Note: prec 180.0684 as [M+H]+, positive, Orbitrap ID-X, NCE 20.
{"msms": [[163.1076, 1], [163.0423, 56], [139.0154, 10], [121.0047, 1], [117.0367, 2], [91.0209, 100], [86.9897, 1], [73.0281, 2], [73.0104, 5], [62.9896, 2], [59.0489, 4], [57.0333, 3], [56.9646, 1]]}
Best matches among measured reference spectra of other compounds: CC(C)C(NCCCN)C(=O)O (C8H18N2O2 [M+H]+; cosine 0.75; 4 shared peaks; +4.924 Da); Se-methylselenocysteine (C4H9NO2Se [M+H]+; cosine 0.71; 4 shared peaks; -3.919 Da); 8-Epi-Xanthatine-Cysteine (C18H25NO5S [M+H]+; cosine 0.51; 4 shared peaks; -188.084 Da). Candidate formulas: C7H6FN5 (+2.2 ppm), C6H13NO3S (-2.7 ppm), C4H7F2N5O (-4.1 ppm). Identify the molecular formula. C6H13NO3S. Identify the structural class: Organic acids and derivatives > Carboxylic acids and derivatives > Amino acids, peptides, and analogues. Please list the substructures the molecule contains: carboxylic acid, alcohol, primary amine, thioether. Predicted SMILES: C(SCCCO)C(N)C(=O)O. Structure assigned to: Fudosteine.
